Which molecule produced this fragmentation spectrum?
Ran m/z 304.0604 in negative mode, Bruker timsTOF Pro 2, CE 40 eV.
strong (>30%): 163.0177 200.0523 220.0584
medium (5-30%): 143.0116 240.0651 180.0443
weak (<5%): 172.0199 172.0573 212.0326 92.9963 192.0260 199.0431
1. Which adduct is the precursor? [M-H]-
2. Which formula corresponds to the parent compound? C13H11F4NO3
3. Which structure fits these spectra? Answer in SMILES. O=C(O)C1CCCN1C(=O)c1cc(F)cc(C(F)(F)F)c1
